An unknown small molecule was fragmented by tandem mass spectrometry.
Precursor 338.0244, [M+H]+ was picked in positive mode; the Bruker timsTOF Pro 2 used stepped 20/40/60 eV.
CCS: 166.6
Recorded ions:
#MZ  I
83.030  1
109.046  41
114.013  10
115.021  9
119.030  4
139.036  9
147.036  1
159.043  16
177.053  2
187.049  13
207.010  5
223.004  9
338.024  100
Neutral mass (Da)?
337.0167
Formula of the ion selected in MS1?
C11H11F3N3O2S2+
Major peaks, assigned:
223.004 C8H6F3O2S+, 159.043 C8H6F3+, 115.021 C5H7OS+
Which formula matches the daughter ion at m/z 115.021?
C5H7OS+
m/z 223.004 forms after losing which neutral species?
C3H5N3S
Which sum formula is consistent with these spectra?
C11H10F3N3O2S2
Substructures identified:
aniline nitrogen, sulfonamide, benzene ring, trifluoromethyl
Identity:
N-methyl-N-(1,3,4-thiadiazol-2-yl)-4-(2,2,2-trifluoroethyl)benzene-1-sulfonamide
Structural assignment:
c1cc(S(=O)(=O)N(C)c2nncs2)ccc1CC(F)(F)F
